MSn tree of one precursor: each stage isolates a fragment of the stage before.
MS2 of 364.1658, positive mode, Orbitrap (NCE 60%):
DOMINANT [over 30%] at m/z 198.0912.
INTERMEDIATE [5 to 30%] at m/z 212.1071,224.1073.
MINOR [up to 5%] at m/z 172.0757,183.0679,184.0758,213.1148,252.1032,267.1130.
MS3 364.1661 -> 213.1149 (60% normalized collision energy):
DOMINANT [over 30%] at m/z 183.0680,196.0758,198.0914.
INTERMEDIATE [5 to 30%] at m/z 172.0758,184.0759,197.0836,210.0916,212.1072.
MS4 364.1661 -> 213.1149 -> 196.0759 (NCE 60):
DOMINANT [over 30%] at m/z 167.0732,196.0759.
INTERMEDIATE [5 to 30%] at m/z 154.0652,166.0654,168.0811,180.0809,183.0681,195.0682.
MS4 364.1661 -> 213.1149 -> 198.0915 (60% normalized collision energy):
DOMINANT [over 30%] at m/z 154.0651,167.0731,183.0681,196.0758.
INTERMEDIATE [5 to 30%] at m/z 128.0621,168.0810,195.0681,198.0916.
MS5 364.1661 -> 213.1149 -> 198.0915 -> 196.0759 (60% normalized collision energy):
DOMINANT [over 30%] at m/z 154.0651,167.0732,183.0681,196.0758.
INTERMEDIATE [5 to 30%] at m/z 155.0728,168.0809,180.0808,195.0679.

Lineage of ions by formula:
C21H22N3O3+ -(C7H7N2O2)-> C14H15NO+ -(CH5)-> C13H10NO+
C21H22N3O3+ -(C7H7N2O2)-> C14H15NO+ -(CH3)-> C13H12NO+ -(H2)-> C13H10NO+
How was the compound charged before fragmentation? [M+H]+
Chemical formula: C21H21N3O3
Assign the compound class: Organoheterocyclic compounds > Piperazinoazepines
State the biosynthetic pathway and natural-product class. Alkaloids; Anthranilic acid alkaloids; Benzodiazepine alkaloids
Compound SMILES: CC1(C)C=CN2C(=O)C3=CCCN3C(=O)C2CC12Nc1ccccc1C2=O
What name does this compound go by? Austamide
